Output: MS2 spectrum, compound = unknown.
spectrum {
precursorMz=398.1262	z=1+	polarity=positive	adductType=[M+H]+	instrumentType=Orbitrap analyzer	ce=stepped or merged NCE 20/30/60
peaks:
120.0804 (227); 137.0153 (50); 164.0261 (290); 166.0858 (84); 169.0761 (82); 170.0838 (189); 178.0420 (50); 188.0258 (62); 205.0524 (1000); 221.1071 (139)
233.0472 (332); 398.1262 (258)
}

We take [M+H]+, so the intact neutral weighs 398.1262 - 1.0073 = 397.1189 Da.
Of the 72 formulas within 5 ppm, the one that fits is C21H20ClN3O3 (-1.0 ppm, RDBE 13).
How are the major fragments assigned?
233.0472 C12H10ClN2O+, loss of C9H11NO2
205.0524 C11H10ClN2+, loss of C10H11NO3
188.0258 C11H7ClN+, loss of C10H14N2O3
170.0838 C11H10N2+, loss of C10H11ClNO3
169.0761 C11H9N2+, loss of C10H12ClNO3
166.0858 C9H12NO2+, loss of C12H9ClN2O
120.0804 C8H10N+, loss of C13H11ClN2O3; phenylalanine immonium
Structure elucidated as c1cc(Cl)ccc1-c1n[nH]c(C)c1CC(=O)NC(Cc1ccccc1)C(=O)O; its formula is C21H20ClN3O3.
